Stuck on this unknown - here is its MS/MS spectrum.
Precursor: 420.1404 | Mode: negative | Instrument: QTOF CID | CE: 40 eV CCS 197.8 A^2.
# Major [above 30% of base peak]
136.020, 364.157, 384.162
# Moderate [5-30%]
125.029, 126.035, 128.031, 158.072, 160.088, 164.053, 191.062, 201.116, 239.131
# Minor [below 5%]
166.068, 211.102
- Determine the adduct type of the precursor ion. [M+Cl]-
- What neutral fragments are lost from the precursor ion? ClH (hydrogen chloride) to 384.162
- State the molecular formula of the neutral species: C20H21F2N5O
- Elucidated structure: CC(C(=O)Nc1cc(F)ccc1F)N1CCC(c2nnc3ccccn23)CC1
